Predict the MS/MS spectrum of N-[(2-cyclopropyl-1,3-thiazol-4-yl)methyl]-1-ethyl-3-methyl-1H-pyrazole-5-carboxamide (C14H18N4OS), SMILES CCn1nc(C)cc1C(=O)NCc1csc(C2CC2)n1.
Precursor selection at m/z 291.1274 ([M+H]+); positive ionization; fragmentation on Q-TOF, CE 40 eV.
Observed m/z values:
68.0497 5
70.9953 28
109.0404 100 C5H5N2O+
137.0717 70 C7H9N2O+
138.0380 66 C7H8NS+
